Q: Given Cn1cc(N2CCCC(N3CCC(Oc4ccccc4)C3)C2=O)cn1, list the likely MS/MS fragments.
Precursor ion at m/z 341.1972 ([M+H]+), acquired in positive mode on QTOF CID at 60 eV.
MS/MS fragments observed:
**strong, >30%** 108.056 150.103
**medium, 5-30%** 80.051 82.066 94.066 108.082 110.072 122.097 148.088 178.099
**weak, <5%** 91.056 95.061 95.073 96.056 105.071 109.077 123.080 123.092 134.072 216.139
CCS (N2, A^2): 186.8
